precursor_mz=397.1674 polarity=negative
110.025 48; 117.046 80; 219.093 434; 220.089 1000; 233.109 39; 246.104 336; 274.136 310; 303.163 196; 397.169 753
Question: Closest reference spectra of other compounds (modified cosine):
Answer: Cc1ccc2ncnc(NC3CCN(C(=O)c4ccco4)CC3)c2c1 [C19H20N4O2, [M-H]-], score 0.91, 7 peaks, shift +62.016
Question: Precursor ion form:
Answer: [M-H]-
Question: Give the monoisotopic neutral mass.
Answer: 398.1743
Question: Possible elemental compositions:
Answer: C16H24ClFN8O (+0.3 ppm), C24H22N4O2 (+1.0 ppm), C21H26ClF3N2 (+2.5 ppm), C14H28F2N6OS2 (+3.2 ppm); 105 CHNOPSFCl formulas within 10 ppm
Question: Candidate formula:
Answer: C24H22N4O2
Question: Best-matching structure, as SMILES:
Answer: O=C(c1ccco1)N1CCC(Nc2nc(-c3ccccc3)nc3ccccc23)CC1
Question: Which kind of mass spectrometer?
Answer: Bruker timsTOF Pro 2
Question: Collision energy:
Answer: 40 eV
Question: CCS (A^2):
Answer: 205.5
